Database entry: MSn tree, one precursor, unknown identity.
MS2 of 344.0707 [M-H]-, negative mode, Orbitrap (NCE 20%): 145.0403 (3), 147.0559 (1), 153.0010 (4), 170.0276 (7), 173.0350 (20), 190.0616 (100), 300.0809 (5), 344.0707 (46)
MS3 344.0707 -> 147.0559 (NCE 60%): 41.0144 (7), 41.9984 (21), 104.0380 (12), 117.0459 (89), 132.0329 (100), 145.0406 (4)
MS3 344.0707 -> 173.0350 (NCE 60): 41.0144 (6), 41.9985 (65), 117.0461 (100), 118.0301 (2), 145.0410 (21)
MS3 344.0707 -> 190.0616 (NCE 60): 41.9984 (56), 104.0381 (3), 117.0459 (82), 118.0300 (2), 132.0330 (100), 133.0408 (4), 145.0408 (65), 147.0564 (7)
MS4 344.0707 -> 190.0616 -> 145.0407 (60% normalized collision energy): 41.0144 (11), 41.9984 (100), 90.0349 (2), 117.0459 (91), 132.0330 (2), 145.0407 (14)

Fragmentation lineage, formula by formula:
C16H14N3O4S- -(C8H7NO3S)-> C8H7N2O-
C16H14N3O4S- -(C7H9NO2S)-> C9H5N2O2-
C16H14N3O4S- -(C7H6O2S)-> C9H8N3O2- -(CH3NO)-> C8H5N2O-
{"formula": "C16H15N3O4S", "smiles": "O=C(O)CC(NC(=O)Cn1c(=O)[nH]c2ccccc21)c1cccs1"}
